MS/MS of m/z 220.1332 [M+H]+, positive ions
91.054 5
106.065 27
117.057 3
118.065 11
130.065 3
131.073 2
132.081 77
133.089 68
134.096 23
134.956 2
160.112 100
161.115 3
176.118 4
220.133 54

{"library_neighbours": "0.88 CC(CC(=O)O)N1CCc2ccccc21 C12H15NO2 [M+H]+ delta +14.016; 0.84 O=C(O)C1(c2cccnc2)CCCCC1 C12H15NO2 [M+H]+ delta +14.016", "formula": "C13H17NO2", "diagnostic_ions": "91.054 = benzyl/tropylium", "name": "3-(1,2,3,4-tetrahydroquinolin-1-yl)butanoic acid", "smiles": "CC(CC(=O)O)N1CCCc2ccccc21", "instrument": "Orbitrap ID-X", "collision_energy": "NCE 20/30/60 merged"}
